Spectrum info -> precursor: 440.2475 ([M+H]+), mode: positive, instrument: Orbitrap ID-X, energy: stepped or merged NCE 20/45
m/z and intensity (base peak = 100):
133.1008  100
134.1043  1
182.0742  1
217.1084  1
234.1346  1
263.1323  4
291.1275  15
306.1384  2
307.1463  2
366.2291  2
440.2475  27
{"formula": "C24H33N5OS", "smiles": "Cc1cc(C)c(CNC(=O)C2CCN(c3cnc(N4CCSCC4)nc3)CC2)c(C)c1", "name": "1-[2-(THIOMORPHOLIN-4-YL)PYRIMIDIN-5-YL]-N-[(2,4,6-TRIMETHYLPHENYL)METHYL]PIPERIDINE-4-CARBOXAMIDE"}
